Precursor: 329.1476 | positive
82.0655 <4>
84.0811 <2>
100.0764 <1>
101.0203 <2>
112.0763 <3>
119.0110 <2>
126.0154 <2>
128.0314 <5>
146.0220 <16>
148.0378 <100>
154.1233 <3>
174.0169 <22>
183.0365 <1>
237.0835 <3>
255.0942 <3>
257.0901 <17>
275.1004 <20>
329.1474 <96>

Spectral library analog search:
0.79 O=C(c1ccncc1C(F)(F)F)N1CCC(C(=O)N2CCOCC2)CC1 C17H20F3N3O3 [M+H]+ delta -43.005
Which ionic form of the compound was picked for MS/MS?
[M+H]+
Identify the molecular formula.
C16H19F3N2O2
Compound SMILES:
O=C(c1ccncc1C(F)(F)F)N1CCCC(OCC2CC2)C1
MS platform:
Bruker timsTOF Pro 2
Which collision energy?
stepped 20/40/60 eV
CCS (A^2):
172.4
